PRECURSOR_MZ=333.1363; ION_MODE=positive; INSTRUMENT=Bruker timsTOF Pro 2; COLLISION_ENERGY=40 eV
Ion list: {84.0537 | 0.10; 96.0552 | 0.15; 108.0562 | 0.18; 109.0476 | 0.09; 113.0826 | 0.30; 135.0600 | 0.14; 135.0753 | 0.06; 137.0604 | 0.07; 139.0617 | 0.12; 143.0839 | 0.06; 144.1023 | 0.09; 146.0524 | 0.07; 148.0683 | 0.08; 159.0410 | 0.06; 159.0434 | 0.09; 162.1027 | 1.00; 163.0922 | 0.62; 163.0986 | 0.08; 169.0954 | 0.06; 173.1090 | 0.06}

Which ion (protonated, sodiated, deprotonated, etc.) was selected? [M+Na]+. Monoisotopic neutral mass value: 310.1463. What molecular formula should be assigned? C14H22N4O2S. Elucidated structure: O=S(=O)(NC1CCCC1)C1CCCN(c2cnccn2)C1.
